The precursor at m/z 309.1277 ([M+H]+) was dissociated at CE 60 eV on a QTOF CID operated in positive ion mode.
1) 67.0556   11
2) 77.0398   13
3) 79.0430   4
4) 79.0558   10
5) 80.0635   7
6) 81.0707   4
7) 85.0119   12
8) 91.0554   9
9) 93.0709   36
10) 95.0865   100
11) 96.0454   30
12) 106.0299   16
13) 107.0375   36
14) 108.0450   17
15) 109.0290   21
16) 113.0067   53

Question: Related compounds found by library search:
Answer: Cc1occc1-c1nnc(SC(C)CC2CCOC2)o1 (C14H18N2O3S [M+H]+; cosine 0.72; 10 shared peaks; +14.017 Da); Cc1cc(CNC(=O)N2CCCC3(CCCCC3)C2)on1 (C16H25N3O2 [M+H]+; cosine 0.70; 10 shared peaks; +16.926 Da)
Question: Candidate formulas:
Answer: C8H20N8OS2 (+0.9 ppm), C15H20N2O3S (+3.1 ppm), C17H18F2O3 (-6.4 ppm), C12H18F2N2O5 (+6.6 ppm), C17H21ClO3 (+8.1 ppm); 42 CHNOPSFCl formulas within 10 ppm
Question: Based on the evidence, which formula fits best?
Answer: C15H20N2O3S
Question: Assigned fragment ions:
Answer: 95.0865 C7H11+, 93.0709 C7H9+, 77.0398 C6H5+
Question: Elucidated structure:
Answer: COCC1(CSc2nnc(-c3ccoc3C)o2)CCCC1
